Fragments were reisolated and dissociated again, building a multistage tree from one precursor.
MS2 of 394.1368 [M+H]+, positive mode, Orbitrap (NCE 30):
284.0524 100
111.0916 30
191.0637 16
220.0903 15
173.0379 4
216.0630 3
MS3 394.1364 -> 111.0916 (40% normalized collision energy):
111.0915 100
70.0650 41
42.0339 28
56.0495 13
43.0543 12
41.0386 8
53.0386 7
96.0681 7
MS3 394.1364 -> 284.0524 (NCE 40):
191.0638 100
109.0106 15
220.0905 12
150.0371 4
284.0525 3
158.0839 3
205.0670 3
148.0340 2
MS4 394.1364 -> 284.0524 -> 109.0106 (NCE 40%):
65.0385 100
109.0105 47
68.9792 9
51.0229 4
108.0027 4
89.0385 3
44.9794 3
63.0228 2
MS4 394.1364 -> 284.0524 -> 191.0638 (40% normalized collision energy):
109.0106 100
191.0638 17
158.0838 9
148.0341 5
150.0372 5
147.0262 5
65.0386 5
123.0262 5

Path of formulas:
C17H24N5O2S2+ -(C11H13N3O2S2)-> C6H11N2+
C17H24N5O2S2+ -(C6H10N2)-> C11H14N3O2S2+ -(CH3NO2S)-> C10H11N2S+
formula: C17H23N5O2S2
smiles: Cc1nn(CCNS(=O)(=O)c2c(C)nn(C)c2C)c(C)c1-c1ccsc1
